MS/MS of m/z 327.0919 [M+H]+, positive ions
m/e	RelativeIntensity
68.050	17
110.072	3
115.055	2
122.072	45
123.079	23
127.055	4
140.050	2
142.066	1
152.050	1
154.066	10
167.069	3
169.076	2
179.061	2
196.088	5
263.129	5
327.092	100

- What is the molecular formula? C16H14N4O2S
- Main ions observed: 263.129 C16H15N4+, 154.066 C11H8N+, 127.055 C10H7+, 122.072 C6H8N3+
- Substructure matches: aniline nitrogen; sulfonamide; benzene ring
- Top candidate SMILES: C1CC1c1n[nH]c(CN2c3cccc4cccc(c34)S2(=O)=O)n1
- Which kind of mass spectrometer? Bruker timsTOF Pro 2
- CE: 20/40/60 eV combined
- CCS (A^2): 172.7
